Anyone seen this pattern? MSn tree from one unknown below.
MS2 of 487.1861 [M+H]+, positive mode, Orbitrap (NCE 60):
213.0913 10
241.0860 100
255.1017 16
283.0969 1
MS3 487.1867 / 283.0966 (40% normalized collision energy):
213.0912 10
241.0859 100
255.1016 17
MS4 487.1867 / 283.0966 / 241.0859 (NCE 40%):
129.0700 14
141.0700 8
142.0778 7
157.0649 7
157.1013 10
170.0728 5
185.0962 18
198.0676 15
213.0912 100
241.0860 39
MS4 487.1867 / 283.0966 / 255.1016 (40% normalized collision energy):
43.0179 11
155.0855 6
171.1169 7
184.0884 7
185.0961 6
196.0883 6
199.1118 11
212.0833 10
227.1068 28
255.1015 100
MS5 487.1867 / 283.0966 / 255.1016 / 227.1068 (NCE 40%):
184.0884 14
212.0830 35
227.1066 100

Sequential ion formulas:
C28H27N2O6+, minus C11H12N2O2 gives C17H15O4+, minus C2H2O gives C15H13O3+
C28H27N2O6+, minus C11H12N2O2 gives C17H15O4+, minus CO gives C16H15O3+, minus CO gives C15H15O2+
1. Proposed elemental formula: C28H26N2O6
2. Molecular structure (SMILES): Cc1oc2cc3oc(=O)c(CCC(=O)NC(Cc4c[nH]c5ccccc45)C(=O)O)c(C)c3cc2c1C
3. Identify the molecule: EiM07-28450
